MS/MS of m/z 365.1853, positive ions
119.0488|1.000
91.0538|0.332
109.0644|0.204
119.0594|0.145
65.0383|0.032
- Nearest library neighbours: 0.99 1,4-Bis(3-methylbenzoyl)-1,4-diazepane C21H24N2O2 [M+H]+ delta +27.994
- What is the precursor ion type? [M+H]+
- State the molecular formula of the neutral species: C22H24N2O3
- Deduce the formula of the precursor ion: C22H25N2O3+
- Formula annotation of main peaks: 119.0488 C8H7O+; 109.0644 C7H9O+; 91.0538 C7H7+
- Can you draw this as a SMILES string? Cc1ccc(C(=O)N2CCC(NC(=O)C3Cc4ccccc4O3)CC2)cc1
- Instrument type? Orbitrap ID-X
- CE: NCE 60
